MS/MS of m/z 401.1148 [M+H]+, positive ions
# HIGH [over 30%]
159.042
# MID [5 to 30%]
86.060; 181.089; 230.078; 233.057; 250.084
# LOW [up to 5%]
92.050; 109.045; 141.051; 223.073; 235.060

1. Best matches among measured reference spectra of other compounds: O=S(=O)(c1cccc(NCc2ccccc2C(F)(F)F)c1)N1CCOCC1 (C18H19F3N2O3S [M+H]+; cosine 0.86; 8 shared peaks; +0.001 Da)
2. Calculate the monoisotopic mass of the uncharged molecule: 400.1068
3. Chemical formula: C18H19F3N2O3S
4. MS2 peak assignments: 250.084 C14H11F3N+, 159.042 C8H6F3+, 86.060 C4H8NO+
5. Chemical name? 3-(morpholine-4-sulfonyl)-N-{[4-(trifluoromethyl)phenyl]methyl}aniline
6. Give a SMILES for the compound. S(=O)(=O)(c1cccc(NCc2ccc(C(F)(F)F)cc2)c1)N1CCOCC1
7. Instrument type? Bruker timsTOF Pro 2
8. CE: 40 eV
9. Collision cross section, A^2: 178.0
